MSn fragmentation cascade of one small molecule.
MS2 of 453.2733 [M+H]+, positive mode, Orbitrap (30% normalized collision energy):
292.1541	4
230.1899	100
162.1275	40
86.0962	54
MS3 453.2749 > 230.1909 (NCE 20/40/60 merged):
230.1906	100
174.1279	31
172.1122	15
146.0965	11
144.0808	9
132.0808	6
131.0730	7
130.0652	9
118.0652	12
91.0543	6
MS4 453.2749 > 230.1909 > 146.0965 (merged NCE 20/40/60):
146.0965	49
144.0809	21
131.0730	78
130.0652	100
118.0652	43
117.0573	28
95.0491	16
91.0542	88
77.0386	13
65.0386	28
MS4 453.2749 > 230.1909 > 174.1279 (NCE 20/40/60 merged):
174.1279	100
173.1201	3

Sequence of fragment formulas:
C27H37N2O4+ -(C11H13NO4)-> C16H24N+ -(C6H12)-> C10H12N+
C27H37N2O4+ -(C11H13NO4)-> C16H24N+ -(C4H8)-> C12H16N+
- Determine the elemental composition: C27H36N2O4
- Natural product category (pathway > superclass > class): Terpenoids / Diterpenoids
- What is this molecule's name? Repaglinide
- Give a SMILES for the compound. CCOc1cc(CC(=O)NC(CC(C)C)c2ccccc2N2CCCCC2)ccc1C(=O)O
- Literature-reported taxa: Salvia regla
